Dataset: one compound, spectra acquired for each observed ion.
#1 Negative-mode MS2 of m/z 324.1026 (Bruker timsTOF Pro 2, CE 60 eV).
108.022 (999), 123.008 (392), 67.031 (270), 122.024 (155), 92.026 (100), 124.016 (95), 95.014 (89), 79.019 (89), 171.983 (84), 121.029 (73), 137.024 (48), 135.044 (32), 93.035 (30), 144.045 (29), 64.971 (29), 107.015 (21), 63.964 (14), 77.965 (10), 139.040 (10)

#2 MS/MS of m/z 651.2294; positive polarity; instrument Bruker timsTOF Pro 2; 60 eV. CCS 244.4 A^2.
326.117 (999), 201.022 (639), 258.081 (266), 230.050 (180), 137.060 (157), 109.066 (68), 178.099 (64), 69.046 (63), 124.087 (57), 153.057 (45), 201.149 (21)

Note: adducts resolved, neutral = 325.1099 from 324.1026 as [M-H]-, 325.1111 from 651.2294 as [2M+H]+.
Neutral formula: C14H19N3O4S. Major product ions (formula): from the [M-H]- precursor, 135.044 C8H7O2-, 121.029 C7H5O2-, 93.035 C6H5O-, 67.031 C3H3N2-. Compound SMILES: COc1ccc(OC)c(S(=O)(=O)NCCCn2ccnc2)c1.
